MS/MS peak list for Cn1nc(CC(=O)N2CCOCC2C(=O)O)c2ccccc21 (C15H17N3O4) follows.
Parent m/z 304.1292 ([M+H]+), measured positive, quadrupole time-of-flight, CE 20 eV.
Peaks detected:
above 30% of base peak: m/z 145.0767, 173.0718, 191.0821, 258.1245, 304.1303
5-30%: m/z 86.0611, 132.0664, 286.1192
CCS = 169.5
